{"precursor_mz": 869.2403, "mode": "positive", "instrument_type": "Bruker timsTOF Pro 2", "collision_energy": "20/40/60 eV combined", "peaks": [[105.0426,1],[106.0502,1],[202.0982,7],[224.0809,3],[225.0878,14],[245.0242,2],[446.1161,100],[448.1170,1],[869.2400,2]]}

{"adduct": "[2M+Na]+", "neutral_mass": "423.1253", "formula": "C22H21N3O4S", "smiles": "COc1ccc(S(=O)(=O)Nc2c(C)n(C)n(-c3ccccc3)c2=O)c2ccccc12", "name": "N-(1,5-dimethyl-3-oxo-2-phenyl-2,3-dihydro-1H-pyrazol-4-yl)-4-methoxynaphthalene-1-sulfonamide"}
